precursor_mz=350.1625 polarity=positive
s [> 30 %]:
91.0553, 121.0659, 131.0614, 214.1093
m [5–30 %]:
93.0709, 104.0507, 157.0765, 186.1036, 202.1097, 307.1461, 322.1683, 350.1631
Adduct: [M+H]+
Formula: C19H19N5O2
Smiles: Cc1ccccc1OCC(=O)Nc1ccccc1-c1nnnn1C1CC1
Instrument: Bruker timsTOF Pro 2
Collision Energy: 20/40/60 eV combined
